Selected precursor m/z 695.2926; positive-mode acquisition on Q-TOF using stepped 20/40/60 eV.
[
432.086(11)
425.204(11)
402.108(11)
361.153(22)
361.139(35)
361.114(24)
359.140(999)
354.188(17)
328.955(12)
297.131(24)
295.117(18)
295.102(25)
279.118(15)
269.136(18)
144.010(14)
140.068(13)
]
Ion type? [2M+Na]+
Anyone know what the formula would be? C17H24N2O3S
Formula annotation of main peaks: 359.140 C17H24N2NaO3S+
Canonical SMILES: CC(C)c1cccc2c1CCN(C(=O)N1CCS(=O)(=O)CC1)C2
